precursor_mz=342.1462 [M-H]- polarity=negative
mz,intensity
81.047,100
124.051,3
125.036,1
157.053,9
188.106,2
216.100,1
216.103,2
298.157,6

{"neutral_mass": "343.1532", "candidate_formulas": "C18H21N3O4 (+0.8 ppm), C16H26FN3S2 (-5.1 ppm), C12H26ClN3O6 (+7.2 ppm), C16H20F3N3O2 (+7.9 ppm), C15H25N3O4S (-9.0 ppm); 52 CHNOPSFCl formulas within 10 ppm", "formula": "C18H21N3O4", "groups": "carboxylic acid; amide; benzene ring; pyrazole", "smiles": "Cn1ncc(C(=O)O)c1C(=O)NCC1(c2ccccc2)CCCCO1", "instrument": "Bruker timsTOF Pro 2", "collision_energy": "40 eV", "ccs": "182.0"}
